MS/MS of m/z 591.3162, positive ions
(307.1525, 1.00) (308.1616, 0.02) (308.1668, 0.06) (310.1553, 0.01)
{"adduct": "[2M+Na]+", "formula": "C16H20N4O", "precursor_ion": "C32H40N8NaO2+", "instrument": "Bruker timsTOF Pro 2", "collision_energy": "40 eV", "ccs": "251.4"}
